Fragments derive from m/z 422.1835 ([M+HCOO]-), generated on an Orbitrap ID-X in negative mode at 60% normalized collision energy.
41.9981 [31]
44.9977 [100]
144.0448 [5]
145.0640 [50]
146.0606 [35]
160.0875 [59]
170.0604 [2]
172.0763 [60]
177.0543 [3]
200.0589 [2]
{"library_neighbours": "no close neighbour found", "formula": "C21H23N5O2", "precursor_ion": "C22H24N5O4-", "smiles": "Cc1nc2c(cc1C(=O)NC(C)c1ccc3c(c1)CCC(=O)N3)c(C)nn2C"}
